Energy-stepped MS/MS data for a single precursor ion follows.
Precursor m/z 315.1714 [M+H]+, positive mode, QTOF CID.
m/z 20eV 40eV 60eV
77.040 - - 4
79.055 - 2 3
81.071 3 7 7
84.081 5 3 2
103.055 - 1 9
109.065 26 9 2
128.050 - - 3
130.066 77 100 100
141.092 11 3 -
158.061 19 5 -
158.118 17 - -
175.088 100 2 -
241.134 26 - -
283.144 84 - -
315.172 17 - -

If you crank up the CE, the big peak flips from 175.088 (C10H11N2O+) to 130.066 (C9H8N+).
Fragment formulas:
283.144 C17H19N2O2+; 241.134 C15H17N2O+; 175.088 C10H11N2O+; 158.118 C8H16NO2+; 158.061 C10H8NO+; 141.092 C8H13O2+; 130.066 C9H8N+; 109.065 C7H9O+
Identify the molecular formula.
C18H22N2O3
Inferred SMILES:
c1cccc2c(CC(=O)NC3(CC(=O)OC)CCCC3)c[nH]c12
